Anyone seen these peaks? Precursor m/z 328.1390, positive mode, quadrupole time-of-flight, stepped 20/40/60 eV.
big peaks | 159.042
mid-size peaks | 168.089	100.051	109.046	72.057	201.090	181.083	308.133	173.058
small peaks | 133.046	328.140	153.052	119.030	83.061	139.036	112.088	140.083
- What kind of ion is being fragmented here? [M+H]+
- How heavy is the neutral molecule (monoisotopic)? 327.1307
- Write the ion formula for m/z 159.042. C8H6F3+
- Formula: C14H16F3N5O
- Any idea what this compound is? N-{2-methyl-1-[4-(trifluoromethyl)phenyl]propan-2-yl}-2-(1H-1,2,3,4-tetrazol-1-yl)acetamide
- Output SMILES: CC(C)(Cc1ccc(C(F)(F)F)cc1)NC(=O)Cn1cnnn1
